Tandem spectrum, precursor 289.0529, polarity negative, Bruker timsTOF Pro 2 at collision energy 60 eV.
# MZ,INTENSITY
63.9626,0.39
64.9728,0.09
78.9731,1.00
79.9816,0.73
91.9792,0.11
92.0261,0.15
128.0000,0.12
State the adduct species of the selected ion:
[M-H]-
Based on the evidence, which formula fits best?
C10H15ClN4O2S
Any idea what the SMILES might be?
c1ncc(Cl)c(N2CC(C)C(CS(N)(=O)=O)C2)n1
